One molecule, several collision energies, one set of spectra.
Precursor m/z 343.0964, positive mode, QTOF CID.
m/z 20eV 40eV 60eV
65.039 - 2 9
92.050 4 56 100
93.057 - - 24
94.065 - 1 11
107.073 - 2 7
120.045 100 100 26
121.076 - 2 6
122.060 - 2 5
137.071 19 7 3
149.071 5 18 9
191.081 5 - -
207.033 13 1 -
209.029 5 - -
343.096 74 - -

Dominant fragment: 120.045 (C7H6NO+) at low energy, 92.050 (C6H6N+) at high energy.
Precursor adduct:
[M+H]+
Give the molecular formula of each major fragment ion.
207.033 C10H8ClN2O+, 149.071 C8H9N2O+, 137.071 C7H9N2O+, 120.045 C7H6NO+, 94.065 C6H8N+, 93.057 C6H7N+, 92.050 C6H6N+
What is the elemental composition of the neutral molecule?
C17H15ClN4O2
Which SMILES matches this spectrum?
Cc1ccc(C(=O)NCCc2nc(-c3cccc(Cl)c3)no2)cn1
Identity:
N-{2-[3-(3-chlorophenyl)-1,2,4-oxadiazol-5-yl]ethyl}-6-methylpyridine-3-carboxamide
